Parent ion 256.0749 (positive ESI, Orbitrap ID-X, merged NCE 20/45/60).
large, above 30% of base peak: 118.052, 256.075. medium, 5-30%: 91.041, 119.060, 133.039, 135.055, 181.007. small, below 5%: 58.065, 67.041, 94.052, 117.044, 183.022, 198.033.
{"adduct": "[M+H]+", "neutral_mass": "255.0678", "candidate_formulas": "C10H13N3O3S (-0.5 ppm), C8H7F2N7O (-1.5 ppm), C11H6FN7 (+2.9 ppm), C18H9NO (-3.1 ppm); 11 CHNOPSFCl formulas within 5 ppm", "formula": "C10H13N3O3S", "fragments": "181.007 C7H5N2O2S+; 119.060 C7H7N2+; 118.052 C7H6N2+; 117.044 C7H5N2+; 58.065 C3H8N+", "groups": "alcohol, sulfonamide, pyridine", "smiles": "CC(O)CNS(=O)(=O)c1c[nH]c2ncccc12"}
